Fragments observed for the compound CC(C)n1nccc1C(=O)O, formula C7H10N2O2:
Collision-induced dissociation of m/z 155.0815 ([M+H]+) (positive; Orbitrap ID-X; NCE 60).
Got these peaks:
40.0181 <3%>
41.0384 <3%> = C3H5+
67.0175 <7%>
95.0236 <100%> = C4H3N2O+
113.0342 <40%> = C4H5N2O2+
